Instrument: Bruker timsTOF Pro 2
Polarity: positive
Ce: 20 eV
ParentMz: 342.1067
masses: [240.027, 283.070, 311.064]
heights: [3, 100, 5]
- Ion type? [M+H]+
- Monoisotopic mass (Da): 341.0987
- Formula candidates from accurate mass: C15H14F3N3O3 (+2.0 ppm), C12H21ClFN3O3S (+5.3 ppm), C18H11N7O (-9.0 ppm), C14H22Cl2FNO3 (+9.8 ppm); 82 CHNOPSFCl formulas within 10 ppm
- Suggest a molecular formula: C15H14F3N3O3
- Degrees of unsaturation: 9
- Assigned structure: CNC(=O)C(C)NC(=O)c1cc(-c2ccccc2C(F)(F)F)on1
